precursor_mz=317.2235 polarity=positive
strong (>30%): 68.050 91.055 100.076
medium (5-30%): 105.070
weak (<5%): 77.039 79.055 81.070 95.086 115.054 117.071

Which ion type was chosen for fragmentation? [M+H]+
Which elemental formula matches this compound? C19H28N2O2
Fragment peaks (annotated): 100.076 C5H10NO+, 91.055 C7H7+, 68.050 C4H6N+
Going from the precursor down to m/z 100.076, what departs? C14H19NO
Key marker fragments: 91.055 = benzyl/tropylium
SMILES: C1CCC(CNC(=O)C2CC(OC)CN2)(Cc2ccccc2)C1
Instrument: Bruker timsTOF Pro 2
Energy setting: 60 eV
Collision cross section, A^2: 177.2
